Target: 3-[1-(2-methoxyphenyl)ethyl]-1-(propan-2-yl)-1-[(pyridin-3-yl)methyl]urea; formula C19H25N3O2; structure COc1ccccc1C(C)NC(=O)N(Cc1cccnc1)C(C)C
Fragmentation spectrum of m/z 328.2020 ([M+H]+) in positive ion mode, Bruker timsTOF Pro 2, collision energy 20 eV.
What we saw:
328.203 <1.00>
194.129 <0.35>
177.103 <0.05>
151.124 <0.12>
135.081 <0.53>
94.066 <0.12>
92.050 <0.06>
Collision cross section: 177.2
